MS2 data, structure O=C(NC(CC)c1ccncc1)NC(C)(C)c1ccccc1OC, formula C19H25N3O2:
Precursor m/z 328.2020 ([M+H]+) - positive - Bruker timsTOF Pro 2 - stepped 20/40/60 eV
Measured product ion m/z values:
180.114[999](C9H14N3O+)  328.202[997](C19H26N3O2+)  121.065[919]  149.096[863](C10H13O+)  163.087[679](C9H11N2O+)  91.055[632](C7H7+)  134.048[244](C7H6N2O+)  135.092[185](C8H11N2+)  107.060[180](C6H7N2+)  108.068[178](C6H8N2+)  79.042[154](C5H5N+)  80.050[131](C5H6N+)
